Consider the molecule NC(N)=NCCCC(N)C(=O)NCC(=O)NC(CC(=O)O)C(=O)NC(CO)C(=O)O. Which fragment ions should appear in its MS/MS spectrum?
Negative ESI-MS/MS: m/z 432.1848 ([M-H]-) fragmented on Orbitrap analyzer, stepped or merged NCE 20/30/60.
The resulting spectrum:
96.0452 <10>; 184.0247 <25>; 187.1199 <26>; 229.1411 <42>; 368.1626 <100>; 414.1730 <43>
432.1838 <11>
